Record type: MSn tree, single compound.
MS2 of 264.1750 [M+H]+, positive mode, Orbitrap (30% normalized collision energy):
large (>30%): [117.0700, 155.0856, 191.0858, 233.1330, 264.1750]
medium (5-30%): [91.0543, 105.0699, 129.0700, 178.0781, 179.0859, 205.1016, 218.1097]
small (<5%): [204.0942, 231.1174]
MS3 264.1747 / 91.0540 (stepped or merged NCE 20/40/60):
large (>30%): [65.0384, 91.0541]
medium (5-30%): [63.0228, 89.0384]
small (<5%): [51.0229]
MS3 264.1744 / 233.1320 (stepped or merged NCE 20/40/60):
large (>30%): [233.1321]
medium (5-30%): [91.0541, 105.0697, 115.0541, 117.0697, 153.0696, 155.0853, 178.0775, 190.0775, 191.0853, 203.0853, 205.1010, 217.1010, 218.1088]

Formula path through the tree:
C19H22N+, minus C12H15N gives C7H7+
C19H22N+, minus CH5N gives C18H17+
{"formula": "C19H21N", "smiles": "CNCCCC1c2ccccc2C=Cc2ccccc21", "name": "protriptyline"}
